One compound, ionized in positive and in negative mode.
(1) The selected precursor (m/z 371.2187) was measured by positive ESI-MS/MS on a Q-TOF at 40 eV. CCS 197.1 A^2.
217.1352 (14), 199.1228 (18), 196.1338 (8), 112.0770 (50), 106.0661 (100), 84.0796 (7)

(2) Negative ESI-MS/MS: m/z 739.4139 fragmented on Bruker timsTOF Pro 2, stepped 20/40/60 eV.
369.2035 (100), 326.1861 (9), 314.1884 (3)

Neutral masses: 370.2114 from 371.2187 as [M+H]+, 370.2106 from 739.4139 as [2M-H]-.
formula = C19H26N6O2
fragments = from the [M+H]+ precursor, 217.1352 C13H17N2O+; 199.1228 C13H15N2+; 196.1338 C11H18NO2+; 112.0770 C6H10NO+; 106.0661 C7H8N+
smiles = CC(C)(C)C(=O)N1CCC(C(=O)Nc2ccc(Cc3nnn[nH]3)cc2)CC1
